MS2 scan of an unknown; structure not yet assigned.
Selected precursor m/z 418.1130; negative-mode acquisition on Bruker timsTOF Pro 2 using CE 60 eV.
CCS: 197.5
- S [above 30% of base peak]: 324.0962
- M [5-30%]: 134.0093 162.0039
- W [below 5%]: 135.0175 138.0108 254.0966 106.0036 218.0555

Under [M-H]-, neutral M equals 418.1130 + 1.0073 = 419.1203 Da.
Only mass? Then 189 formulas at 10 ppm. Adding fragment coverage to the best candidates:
C13H18FN7O8 +0.4 ppm, 100%
C19H16F3N5O3 -0.6 ppm, 100%
C14H22N5O8P -0.8 ppm, 100%
C17H21N7O2S2 +1.1 ppm, 100%
Fragment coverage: C19H16F3N5O3 equals C13H18FN7O8. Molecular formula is C19H16F3N5O3 (-0.6 ppm, RDBE 13).
Fragment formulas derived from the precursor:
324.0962 C15H13F3N3O2-, loss of C4H2N2O
135.0175 C4H2F3N2-, loss of C15H13N3O3
Fragment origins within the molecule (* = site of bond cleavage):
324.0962 *n1ncc(C(=O)N2CCOC(c3ccccc3)C2)c1C(F)(F)F
135.0175 *c1cnn(*)c1C(F)(F)F
Structure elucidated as O=C(c1cnn(-c2ccc(=O)[nH]n2)c1C(F)(F)F)N1CCOC(c2ccccc2)C1; its formula is C19H16F3N5O3.
